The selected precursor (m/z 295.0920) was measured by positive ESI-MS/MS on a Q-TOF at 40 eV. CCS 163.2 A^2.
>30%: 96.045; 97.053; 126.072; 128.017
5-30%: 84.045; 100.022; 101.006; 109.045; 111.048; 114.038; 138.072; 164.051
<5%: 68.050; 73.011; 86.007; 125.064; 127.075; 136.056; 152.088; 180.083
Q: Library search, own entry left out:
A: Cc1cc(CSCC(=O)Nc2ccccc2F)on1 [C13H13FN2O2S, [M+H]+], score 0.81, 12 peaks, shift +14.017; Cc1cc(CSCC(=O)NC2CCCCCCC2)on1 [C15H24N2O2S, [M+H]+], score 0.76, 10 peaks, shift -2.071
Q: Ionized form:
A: [M+H]+
Q: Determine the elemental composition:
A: C14H15FN2O2S
Q: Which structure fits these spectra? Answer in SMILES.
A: Cc1cc(CSCC(=O)Nc2ccc(C)c(F)c2)on1
